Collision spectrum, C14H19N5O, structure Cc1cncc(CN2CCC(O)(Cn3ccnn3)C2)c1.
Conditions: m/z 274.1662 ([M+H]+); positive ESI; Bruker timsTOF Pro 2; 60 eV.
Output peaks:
77.0395:100[C6H5+] 79.0550:51 92.0502:17[C6H6N+] 93.0576:20[C6H7N+] 106.0660:70[C7H8N+] 107.0734:49[C7H9N+] 108.0808:20[C7H10N+] 120.0813:11[C8H10N+]
